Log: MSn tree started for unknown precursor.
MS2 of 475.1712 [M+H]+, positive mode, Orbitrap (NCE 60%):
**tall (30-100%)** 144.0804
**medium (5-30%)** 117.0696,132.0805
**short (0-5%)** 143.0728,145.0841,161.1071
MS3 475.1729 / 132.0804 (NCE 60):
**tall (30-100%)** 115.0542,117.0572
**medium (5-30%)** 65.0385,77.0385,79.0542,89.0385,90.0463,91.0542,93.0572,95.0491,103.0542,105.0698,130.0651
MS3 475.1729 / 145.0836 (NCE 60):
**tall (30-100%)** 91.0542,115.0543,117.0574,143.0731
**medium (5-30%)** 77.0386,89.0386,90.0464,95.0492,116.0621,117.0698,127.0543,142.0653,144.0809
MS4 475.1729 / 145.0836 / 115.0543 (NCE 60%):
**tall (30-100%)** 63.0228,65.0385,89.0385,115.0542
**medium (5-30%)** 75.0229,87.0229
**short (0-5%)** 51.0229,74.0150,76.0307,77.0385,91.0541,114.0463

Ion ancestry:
C24H31N2O4S2+, minus C15H21NO4S2 gives C9H10N+
Question: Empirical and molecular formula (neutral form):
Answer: C24H30N2O4S2
Question: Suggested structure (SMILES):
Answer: CC(C)(C)c1ccc(S(=O)(=O)C2CS(=O)(=O)CC2NCCc2c[nH]c3ccccc23)cc1
